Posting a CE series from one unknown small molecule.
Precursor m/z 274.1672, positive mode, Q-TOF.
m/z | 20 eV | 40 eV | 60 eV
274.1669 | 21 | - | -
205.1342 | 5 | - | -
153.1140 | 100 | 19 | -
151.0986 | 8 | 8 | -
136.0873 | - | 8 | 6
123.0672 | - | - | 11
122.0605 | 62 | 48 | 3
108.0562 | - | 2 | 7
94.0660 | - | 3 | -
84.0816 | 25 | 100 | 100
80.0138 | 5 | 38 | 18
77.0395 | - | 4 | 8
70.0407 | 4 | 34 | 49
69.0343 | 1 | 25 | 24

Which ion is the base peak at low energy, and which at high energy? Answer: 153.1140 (C7H13N4+) and 84.0816 (C5H10N+), respectively.
Q: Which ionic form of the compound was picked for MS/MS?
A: [M+H]+
Q: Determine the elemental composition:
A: C14H19N5O
Q: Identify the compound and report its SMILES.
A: n1c[nH]nc1C1CCCCN1Cc1cnoc1C1CC1
